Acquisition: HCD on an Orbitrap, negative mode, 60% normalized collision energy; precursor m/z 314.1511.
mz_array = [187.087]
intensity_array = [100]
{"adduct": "[M-H]-", "formula": "C17H21N3O3", "smiles": "O=C(NCC1CCCO1)Nc1cc2c3c(c1)CCN3C(=O)CC2"}
